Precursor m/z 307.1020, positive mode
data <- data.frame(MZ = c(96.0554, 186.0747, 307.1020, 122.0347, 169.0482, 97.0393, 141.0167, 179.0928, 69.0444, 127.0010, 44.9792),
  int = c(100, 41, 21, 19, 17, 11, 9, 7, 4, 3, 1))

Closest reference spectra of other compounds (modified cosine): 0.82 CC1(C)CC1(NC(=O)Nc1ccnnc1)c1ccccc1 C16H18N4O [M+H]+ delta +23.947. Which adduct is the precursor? [M+H]+. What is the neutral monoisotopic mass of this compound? 306.0951. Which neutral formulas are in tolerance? C12H17F2N2O3P (+0.8 ppm), C14H15FN4OS (-1.1 ppm), C6H17ClF2N8S (-2.0 ppm), C17H14N4S (+2.6 ppm); 26 CHNOPSFCl formulas within 5 ppm. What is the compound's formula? C14H15FN4OS. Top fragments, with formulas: 186.0747 C9H13FNS+; 122.0347 C5H4N3O+; 96.0554 C4H6N3+. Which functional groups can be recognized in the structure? urea, thioether, benzene ring, pyrimidine, aryl fluoride. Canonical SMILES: O=C(NCCCSc1ccc(F)cc1)Nc1ncccn1. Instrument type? Orbitrap ID-X. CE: NCE 15/20/30/60 merged.
